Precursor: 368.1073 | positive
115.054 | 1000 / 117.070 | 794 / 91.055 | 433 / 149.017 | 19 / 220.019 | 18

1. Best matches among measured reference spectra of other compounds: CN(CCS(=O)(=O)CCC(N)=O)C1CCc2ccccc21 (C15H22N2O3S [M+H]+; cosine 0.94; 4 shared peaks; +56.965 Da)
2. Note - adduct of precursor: [M+H]+
3. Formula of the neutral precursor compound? C19H17N3O3S
4. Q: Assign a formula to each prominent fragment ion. 117.070 C9H9+, 115.054 C9H7+, 91.055 C7H7+
5. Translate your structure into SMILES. COC(=O)c1cc(C)nc2nc(SCC=Cc3ccccc3)[nH]c(=O)c12
6. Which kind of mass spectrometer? Bruker timsTOF Pro 2
7. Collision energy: 60 eV
8. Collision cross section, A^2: 189.8
